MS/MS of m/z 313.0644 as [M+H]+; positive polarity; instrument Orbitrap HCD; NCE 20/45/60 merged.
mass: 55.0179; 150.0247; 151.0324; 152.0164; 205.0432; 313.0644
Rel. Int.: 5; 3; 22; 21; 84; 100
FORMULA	C16H12N2O3S
GROUPS	amide; benzene ring; thiazole
SMILES	O=C(Nc1ccc2ncsc2c1)C1COc2ccccc2O1
